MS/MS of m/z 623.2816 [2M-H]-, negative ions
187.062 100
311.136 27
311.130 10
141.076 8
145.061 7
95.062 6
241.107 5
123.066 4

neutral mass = 312.1447
formula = C14H16N8O
fragments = 311.136 C14H15N8O-, 187.062 C9H7N4O-, 95.062 C5H7N2-
groups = amide, pyridine, pyrazole
name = 6-(1H-pyrazol-1-yl)-N-[1-(1H-1,2,3,4-tetrazol-5-yl)butyl]pyridine-2-carboxamide
smiles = CCCC(NC(=O)c1cccc(-n2cccn2)n1)c1nnn[nH]1
instrument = Bruker timsTOF Pro 2
collision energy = 60 eV
ccs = 236.4
